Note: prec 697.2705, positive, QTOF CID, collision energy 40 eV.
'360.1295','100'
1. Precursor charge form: [2M+Na]+
2. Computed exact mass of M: 337.1402
3. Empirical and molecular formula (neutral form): C17H18F3N3O
4. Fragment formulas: 360.1295 C17H18F3N3NaO+
